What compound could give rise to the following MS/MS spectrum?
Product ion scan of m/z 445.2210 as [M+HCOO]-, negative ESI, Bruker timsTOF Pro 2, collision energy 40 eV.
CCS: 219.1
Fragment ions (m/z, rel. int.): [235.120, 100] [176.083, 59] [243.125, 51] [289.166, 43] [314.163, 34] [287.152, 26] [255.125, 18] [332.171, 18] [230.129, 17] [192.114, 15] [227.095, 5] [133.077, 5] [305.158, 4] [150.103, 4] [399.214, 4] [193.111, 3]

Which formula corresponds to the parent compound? C20H28N6O3
Proposed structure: CC(=O)NCC1CCn2ncc(C(=O)NC(c3nc(C4CC4)no3)C(C)C)c2C1
